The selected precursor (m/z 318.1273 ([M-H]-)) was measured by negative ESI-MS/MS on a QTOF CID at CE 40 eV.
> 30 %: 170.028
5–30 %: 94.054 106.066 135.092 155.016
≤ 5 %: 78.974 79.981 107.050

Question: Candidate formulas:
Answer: C10H24Cl2FN5O (+1.2 ppm), C16H21N3O2S (-2.7 ppm), C11H24F2NO5P (-4.5 ppm), C11H19ClFN7O (+6.9 ppm), C15H26ClNO2S (-8.5 ppm); 44 CHNOPSFCl formulas within 10 ppm
Question: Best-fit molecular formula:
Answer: C16H21N3O2S
Question: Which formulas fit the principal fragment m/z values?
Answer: 170.028 C7H8NO2S-, 155.016 C7H7O2S-, 106.066 C7H8N-
Question: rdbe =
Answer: 8
Question: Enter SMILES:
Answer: Cc1ccc(S(=O)(=O)N2CCCCC2c2cc(C)n[nH]2)cc1
